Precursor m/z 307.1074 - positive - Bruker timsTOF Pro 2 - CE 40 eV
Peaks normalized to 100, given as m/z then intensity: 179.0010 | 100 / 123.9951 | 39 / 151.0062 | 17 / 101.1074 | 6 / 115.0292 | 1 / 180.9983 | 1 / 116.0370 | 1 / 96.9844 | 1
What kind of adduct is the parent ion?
[M+H]+
Monoisotopic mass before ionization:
306.0996
Precursor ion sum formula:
C13H16ClN6O+
m/z 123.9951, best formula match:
C6H3ClN+
What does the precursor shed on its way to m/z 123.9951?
C7H13N5O
Candidate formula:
C13H15ClN6O
Total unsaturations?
9
Canonical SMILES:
O=C(c1ccc(-n2cnnn2)cc1Cl)N1CCCNCC1
